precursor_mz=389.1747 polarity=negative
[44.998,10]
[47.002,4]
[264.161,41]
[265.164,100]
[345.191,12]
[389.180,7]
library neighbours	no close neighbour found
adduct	[M+Cl]-
neutral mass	354.2056
formula	C20H26N4O2
precursor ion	C20H26ClN4O2-
rdbe	10
smiles	CCC(C(=O)NC1CCCN(c2cccnn2)C1)c1ccc(OC)cc1
name	2-(4-methoxyphenyl)-N-[1-(pyridazin-3-yl)piperidin-3-yl]butanamide
instrument	Orbitrap ID-X
collision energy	15% (normalized)
